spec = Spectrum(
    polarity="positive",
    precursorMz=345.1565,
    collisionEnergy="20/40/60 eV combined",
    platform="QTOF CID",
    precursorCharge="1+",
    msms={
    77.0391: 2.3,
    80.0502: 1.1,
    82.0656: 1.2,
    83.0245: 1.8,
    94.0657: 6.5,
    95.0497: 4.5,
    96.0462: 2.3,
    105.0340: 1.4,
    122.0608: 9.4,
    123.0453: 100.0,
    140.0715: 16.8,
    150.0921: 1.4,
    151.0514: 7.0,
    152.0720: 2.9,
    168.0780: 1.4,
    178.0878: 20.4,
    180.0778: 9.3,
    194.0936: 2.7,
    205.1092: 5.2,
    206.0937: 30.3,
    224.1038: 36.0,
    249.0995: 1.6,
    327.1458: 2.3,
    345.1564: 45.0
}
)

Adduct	[M+H]+
Formula	C17H20N4O4
Smiles	CCc1ccoc1C(=O)N1CC(N2CC(c3nc(C)no3)CC2=O)C1
